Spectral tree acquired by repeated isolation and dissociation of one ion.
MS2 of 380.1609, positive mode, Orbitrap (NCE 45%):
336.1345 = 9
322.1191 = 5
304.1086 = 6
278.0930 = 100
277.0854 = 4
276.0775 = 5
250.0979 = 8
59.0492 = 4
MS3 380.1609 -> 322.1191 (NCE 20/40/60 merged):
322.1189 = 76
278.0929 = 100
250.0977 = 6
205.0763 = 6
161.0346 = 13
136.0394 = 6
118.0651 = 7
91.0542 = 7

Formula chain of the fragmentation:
C21H22N3O4+ -(C3H6O)-> C18H16N3O3+
1. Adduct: [M+H]+
2. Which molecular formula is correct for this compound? C21H21N3O4
3. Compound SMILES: C#Cc1cccc(Nc2ncnc3cc(OCCOC)c(OCCO)cc23)c1
